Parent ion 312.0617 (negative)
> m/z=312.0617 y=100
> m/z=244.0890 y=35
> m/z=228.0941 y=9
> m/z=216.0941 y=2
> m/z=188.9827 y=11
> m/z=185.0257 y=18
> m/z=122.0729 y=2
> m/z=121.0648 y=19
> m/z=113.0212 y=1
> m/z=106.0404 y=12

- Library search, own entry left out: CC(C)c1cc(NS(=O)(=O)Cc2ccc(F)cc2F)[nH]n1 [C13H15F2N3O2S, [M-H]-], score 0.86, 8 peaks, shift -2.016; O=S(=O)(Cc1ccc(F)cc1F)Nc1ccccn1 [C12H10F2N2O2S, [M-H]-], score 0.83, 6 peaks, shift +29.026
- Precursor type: [M-H]-
- Theoretical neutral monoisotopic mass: 313.0697
- Which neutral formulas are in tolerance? C13H13F2N3O2S (-2.2 ppm), C7H12F5N3O5 (-2.3 ppm), C19H11N3S (+5.1 ppm), C9H17FN3O4PS (+9.1 ppm); 61 CHNOPSFCl formulas within 10 ppm
- Formula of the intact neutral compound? C13H13F2N3O2S
- Deduce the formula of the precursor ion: C13H12F2N3O2S-
- Degree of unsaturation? 8
- Does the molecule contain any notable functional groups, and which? sulfonamide, benzene ring, pyrimidine, aryl fluoride
- Predicted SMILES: Cc1cc(C)nc(NS(=O)(=O)Cc2ccc(F)cc2F)n1
- Which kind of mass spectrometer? Bruker timsTOF Pro 2
- CE: 20 eV
- Collision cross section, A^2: 168.1
